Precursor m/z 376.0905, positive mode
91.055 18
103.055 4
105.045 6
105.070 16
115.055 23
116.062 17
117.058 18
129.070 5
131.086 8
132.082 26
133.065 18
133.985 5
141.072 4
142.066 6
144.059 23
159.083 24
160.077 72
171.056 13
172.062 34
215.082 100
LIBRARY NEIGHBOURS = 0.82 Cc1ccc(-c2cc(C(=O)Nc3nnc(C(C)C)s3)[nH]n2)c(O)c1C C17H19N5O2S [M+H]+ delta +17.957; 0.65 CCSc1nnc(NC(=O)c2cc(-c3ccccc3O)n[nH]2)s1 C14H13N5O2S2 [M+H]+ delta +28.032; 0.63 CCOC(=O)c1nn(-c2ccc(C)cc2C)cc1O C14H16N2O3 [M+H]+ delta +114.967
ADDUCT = [M+H]+
CANDIDATE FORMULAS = C14H24Cl2FNO3S (-1.5 ppm), C16H17N5O2S2 (+2.3 ppm), C16H9F4N7 (-6.2 ppm), C11H17F3N3O6P (+6.7 ppm), C19H19FNO2PS (-6.9 ppm); 140 CHNOPSFCl formulas within 10 ppm
FORMULA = C16H17N5O2S2
GROUPS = amide, phenol, thioether, benzene ring, pyrazole
SMILES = CCSc1nnc(NC(=O)c2cc(-c3ccc(C)c(C)c3O)n[nH]2)s1
INSTRUMENT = Bruker timsTOF Pro 2
COLLISION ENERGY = 60 eV
CCS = 193.7
